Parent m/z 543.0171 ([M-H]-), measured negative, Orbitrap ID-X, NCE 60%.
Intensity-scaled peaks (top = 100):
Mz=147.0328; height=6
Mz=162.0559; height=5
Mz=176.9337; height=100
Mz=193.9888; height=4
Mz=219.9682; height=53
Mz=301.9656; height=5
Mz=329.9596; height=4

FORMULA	C23H17Cl2F3N2O4S
SMILES	c1(Sc2c(Cl)cccc2Cl)cc(C(F)(F)F)[nH]c(=O)c1C(=O)N1Cc2cc(OC)c(OC)cc2C1
